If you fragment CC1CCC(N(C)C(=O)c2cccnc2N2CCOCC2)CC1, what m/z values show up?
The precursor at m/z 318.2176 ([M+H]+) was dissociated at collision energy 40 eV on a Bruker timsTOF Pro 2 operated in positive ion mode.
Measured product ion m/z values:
92.049, 7 [C6H6N+]
133.076, 14 [C8H9N2+]
145.077, 31 [C9H9N2+]
161.072, 100 [C9H9N2O+]
163.085, 4
173.072, 4 [C10H9N2O+]
191.082, 18 [C10H11N2O2+]
